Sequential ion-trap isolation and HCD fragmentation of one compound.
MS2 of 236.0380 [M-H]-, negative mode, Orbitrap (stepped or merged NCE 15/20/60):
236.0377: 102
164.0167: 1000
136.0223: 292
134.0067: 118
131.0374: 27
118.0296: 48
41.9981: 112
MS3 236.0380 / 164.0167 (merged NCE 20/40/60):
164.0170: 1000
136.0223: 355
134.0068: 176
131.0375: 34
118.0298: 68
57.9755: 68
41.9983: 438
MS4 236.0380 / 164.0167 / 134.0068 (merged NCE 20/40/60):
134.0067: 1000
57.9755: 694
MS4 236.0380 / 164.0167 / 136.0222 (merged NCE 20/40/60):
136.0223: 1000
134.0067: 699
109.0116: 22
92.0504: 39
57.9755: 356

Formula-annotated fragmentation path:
C11H10NO3S-, minus C3H4O2 gives C8H6NOS-, minus CH2O gives C7H4NS-
C11H10NO3S-, minus C3H4O2 gives C8H6NOS-, minus CO gives C7H6NS-
1. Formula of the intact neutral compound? C11H11NO3S
2. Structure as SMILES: O=C(O)CCN1C(=O)CSc2ccccc21
